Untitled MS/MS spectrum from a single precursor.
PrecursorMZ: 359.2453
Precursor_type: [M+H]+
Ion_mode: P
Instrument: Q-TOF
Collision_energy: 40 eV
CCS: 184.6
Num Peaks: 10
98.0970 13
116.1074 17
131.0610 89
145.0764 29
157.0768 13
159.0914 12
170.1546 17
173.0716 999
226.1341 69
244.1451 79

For [M+H]+ the neutral molecule weighs 359.2453 - 1.0073 = 358.2380.
There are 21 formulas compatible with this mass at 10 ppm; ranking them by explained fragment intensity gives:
C20H30N4O2 +3.2 ppm, 100%
C15H31ClN8 +5.6 ppm, 84%
C17H31F5N2 -7.6 ppm, 81%
C15H28F2N8 -6.9 ppm, 79%
The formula C20H30N4O2 best accounts for the observed fragments, at +3.2 ppm and RDBE 8.
Can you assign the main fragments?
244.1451 C14H18N3O+, loss of C6H13NO
226.1341 C14H16N3+, loss of C6H15NO2
173.0716 C10H9N2O+, loss of C10H22N2O
131.0610 C8H7N2+, loss of C12H24N2O2
Explained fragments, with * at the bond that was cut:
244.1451 *C(C)(C)CNC(=O)CCc1nc2ccccc2[nH]1
173.0716 *C(=O)CCc1nc2ccccc2[nH]1
131.0610 *Cc1nc2ccccc2[nH]1
Identified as 3-(1H-1,3-benzodiazol-2-yl)-N-[2-(2,6-dimethylmorpholin-4-yl)-2-methylpropyl]propanamide (C20H30N4O2); SMILES: c1ccc2nc(CCC(=O)NCC(C)(C)N3CC(C)OC(C)C3)[nH]c2c1
